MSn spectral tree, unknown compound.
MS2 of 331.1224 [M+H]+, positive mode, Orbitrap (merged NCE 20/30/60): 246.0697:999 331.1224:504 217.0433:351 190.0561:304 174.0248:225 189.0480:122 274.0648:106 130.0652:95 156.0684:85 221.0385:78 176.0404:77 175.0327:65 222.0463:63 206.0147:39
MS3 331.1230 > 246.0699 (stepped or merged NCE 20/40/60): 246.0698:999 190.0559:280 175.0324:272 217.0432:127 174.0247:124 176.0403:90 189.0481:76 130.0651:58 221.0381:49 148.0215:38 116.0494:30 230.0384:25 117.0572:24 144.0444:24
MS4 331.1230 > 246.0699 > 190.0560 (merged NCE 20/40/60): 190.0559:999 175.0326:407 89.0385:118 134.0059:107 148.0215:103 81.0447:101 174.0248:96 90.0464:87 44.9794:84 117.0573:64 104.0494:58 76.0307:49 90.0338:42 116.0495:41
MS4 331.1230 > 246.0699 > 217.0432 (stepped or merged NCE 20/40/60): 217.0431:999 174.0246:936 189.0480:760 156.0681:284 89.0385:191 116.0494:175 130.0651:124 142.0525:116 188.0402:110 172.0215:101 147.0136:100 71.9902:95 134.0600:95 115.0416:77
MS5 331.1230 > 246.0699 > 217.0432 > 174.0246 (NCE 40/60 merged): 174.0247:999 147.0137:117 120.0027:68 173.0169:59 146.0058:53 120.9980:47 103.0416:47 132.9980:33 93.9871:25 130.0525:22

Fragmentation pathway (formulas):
C16H19N4O2S+ -(C4H7NO)-> C12H12N3OS+ -(C2H2NO)-> C10H10N2S+
C16H19N4O2S+ -(C4H7NO)-> C12H12N3OS+ -(CH3N)-> C11H9N2OS+ -(C2H3O)-> C9H6N2S+
Neutral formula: C16H18N4O2S. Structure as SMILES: C=CCNC(=O)CNC(=O)c1cccc(-n2ccnc2SC)c1.
